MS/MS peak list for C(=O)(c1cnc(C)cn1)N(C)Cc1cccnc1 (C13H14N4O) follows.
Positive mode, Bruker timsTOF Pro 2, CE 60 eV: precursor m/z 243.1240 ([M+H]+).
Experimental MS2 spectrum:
(78.035 | 10), (80.050 | 62), (92.050 | 91), (93.045 | 69), (93.058 | 100), (94.065 | 25), (104.050 | 6), (107.061 | 28)
Ion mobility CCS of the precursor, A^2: 161.1
